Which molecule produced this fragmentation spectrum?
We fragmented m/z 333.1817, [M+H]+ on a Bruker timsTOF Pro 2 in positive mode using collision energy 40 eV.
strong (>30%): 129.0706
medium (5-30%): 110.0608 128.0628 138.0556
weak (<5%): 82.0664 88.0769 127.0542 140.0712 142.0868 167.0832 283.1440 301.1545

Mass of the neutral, [M+H]+ basis: 333.1817 - 1.0073 = 332.1744 Da
Candidates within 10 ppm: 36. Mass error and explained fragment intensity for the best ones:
C19H20N6 -1.6 ppm, 72%
C18H24N2O4 +2.5 ppm, 90%
C16H21FN6O -5.0 ppm, 85%
Under C18H24N2O4, m/z 138.0556 reads as C7H8NO2+; under C16H21FN6O it has no valid formula.
The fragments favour C18H24N2O4 (+2.5 ppm; RDBE 8).
Taking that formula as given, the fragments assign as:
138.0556 C7H8NO2+, loss of C11H17NO2
129.0706 C10H9+, loss of C8H16N2O4
128.0628 C10H8+, loss of C8H17N2O4
127.0542 C10H7+, loss of C8H18N2O4
110.0608 C6H8NO+, loss of C12H17NO3
Here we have N-[(2-hydroxy-2,3-dihydro-1H-inden-2-yl)methyl]-1-(2-methoxyethyl)-5-oxopyrrolidine-3-carboxamide, C18H24N2O4, whose SMILES is COCCN1CC(C(=O)NCC2(O)Cc3ccccc3C2)CC1=O.
